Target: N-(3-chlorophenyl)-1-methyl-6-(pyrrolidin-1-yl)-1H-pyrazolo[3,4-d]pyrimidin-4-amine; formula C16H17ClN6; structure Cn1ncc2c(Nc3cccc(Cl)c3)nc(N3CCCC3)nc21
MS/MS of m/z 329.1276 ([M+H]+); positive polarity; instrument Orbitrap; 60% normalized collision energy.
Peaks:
# Product m/z	Rel. Int.
55.0541	9
70.0649	7
72.0805	3
97.0758	4
139.0056	2
148.0616	13
160.0617	6
177.1134	3
202.1086	3
233.0590	13
245.0589	3
258.0542	100
260.0697	3
273.0654	3
275.0809	5
287.0810	54
327.1123	20
329.1279	20
